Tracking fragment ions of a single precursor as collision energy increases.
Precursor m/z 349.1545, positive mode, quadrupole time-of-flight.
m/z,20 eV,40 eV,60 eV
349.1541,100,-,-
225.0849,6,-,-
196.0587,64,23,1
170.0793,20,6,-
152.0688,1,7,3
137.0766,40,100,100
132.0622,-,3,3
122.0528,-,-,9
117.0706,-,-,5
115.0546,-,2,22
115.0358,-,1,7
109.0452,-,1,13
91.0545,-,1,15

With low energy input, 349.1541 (C16H21F4N2O2+) is the prominent product ion; with high energy input, 137.0766 (C9H10F+) is.
The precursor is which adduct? [M+H]+. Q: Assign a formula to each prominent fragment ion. 196.0587 C7H9F3NO2+; 170.0793 C6H11F3NO+; 137.0766 C9H10F+; 115.0546 C9H7+; 109.0452 C7H6F+; 91.0545 C7H7+. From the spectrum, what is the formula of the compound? C16H20F4N2O2. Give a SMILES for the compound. Cc1cc(CNC(=O)N2CCC(O)(C(F)(F)F)CC2)cc(C)c1F.
